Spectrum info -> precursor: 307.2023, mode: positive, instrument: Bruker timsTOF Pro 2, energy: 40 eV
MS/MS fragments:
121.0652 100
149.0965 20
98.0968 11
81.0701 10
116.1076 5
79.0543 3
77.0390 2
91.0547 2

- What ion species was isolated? [M+H]+
- Monoisotopic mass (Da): 306.1943
- Which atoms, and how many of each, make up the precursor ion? C17H27N2O3+
- Which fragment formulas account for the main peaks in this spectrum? 149.0965 C10H13O+; 121.0652 C8H9O+; 98.0968 C6H12N+
- Identify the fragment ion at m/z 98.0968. C6H12N+
- What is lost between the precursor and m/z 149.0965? C7H14N2O2
- Signature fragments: 77.0390 = phenyl
- Based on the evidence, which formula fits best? C17H26N2O3
- Calculate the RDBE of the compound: 6
- Detected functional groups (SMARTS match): alcohol, urea, benzene ring
- SMILES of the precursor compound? C1(O)CCCC1CNC(=O)NCc1ccc(OCC)c(C)c1
